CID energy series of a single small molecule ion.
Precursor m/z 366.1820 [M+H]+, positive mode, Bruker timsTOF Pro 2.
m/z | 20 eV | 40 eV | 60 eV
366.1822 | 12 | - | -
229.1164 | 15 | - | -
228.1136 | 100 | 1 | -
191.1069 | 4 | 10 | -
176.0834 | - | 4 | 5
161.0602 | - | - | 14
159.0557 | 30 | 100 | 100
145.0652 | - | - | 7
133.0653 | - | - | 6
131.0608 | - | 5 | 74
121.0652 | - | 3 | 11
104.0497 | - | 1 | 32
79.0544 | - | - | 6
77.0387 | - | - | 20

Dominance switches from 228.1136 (C13H14N3O+) to 159.0557 (C9H7N2O+) across the collision energy range.
Exercise: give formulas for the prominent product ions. 228.1136 C13H14N3O+, 161.0602 C10H9O2+, 159.0557 C9H7N2O+, 131.0608 C8H7N2+, 121.0652 C8H9O+, 77.0387 C6H5+. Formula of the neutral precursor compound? C21H23N3O3. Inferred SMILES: COc1ccc(C2CCCN2C(=O)c2cn3ccc(C)cc3n2)c(OC)c1.
